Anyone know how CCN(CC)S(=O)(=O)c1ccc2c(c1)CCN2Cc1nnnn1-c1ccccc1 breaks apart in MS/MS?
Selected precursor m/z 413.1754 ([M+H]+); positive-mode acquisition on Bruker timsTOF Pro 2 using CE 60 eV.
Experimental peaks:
77.0390 25 C6H5+
91.0545 5 C7H7+
103.0546 11 C8H7+
104.0500 26
116.0502 10 C8H6N+
117.0578 39 C8H7N+
119.0685 5
128.0497 3 C9H6N+
130.0657 34 C9H8N+
131.0610 100
131.0735 91 C9H9N+
132.0692 30
134.0598 5
145.0765 3
147.0685 8
155.0609 5
156.0685 8
160.0742 4
247.1086 3
248.1176 4
